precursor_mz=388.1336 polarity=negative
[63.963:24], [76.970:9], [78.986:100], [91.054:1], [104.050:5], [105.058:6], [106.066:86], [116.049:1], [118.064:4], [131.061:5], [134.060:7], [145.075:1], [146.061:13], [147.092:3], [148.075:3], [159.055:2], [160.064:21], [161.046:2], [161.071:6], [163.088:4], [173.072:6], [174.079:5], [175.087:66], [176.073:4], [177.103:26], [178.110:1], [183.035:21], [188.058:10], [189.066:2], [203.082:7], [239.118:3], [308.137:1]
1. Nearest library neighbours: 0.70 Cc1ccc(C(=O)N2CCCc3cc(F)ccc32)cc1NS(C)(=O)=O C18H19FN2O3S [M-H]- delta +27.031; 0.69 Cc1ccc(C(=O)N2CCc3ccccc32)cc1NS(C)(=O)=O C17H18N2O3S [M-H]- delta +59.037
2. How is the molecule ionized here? [M-H]-
3. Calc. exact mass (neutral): 389.1409
4. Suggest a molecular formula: C19H23N3O4S
5. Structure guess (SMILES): Cc1ccc(NC(=O)CN(C)C(=O)c2ccc(C)c(NS(C)(=O)=O)c2)cc1
6. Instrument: Bruker timsTOF Pro 2
7. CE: 60 eV
8. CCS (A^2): 191.0
